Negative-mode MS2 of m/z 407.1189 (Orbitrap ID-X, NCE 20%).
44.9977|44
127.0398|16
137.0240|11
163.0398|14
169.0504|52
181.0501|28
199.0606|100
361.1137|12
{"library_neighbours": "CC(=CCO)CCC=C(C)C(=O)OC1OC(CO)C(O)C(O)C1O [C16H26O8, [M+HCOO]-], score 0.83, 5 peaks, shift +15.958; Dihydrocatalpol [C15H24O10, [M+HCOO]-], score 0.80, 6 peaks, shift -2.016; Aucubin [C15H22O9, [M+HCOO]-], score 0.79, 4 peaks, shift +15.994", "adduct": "[M+HCOO]-", "neutral_mass": "362.1213", "candidate_formulas": "C16H21ClF2N2O3 (-0.5 ppm), C15H22O10 (-1.7 ppm), C17H25ClFO3P (-1.9 ppm), C10H22ClF2N6O2P (+2.4 ppm), C18H25Cl2FO2 (-2.4 ppm); 51 CHNOPSFCl formulas within 5 ppm", "formula": "C15H22O10", "np_class": "Terpenoids > Monoterpenoids > Iridoids monoterpenoids", "smiles": "OCC1OC(OC2OC=CC3C(O)C4OC4(CO)C23)C(O)C(O)C1O", "name": "Catalpol", "reported_from": "Rehmannia glutinosa, Argylia radiata, among others"}
